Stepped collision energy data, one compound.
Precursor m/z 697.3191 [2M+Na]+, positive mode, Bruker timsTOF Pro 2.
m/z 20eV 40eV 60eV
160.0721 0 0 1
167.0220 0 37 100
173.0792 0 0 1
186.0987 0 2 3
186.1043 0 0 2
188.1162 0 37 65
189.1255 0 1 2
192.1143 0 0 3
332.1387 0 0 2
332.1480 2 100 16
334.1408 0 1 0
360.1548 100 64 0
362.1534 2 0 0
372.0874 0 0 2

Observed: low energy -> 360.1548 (C17H19N7NaO+) base peak; high energy -> 167.0220 (C8H4N2NaO+) base peak.
1. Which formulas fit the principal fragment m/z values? 360.1548 C17H19N7NaO+; 188.1162 C9H15N3Na+; 167.0220 C8H4N2NaO+
2. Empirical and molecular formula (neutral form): C17H19N7O
3. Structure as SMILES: Cc1cnn(CC2CCCN2C(=O)c2ccccc2-n2cnnn2)c1
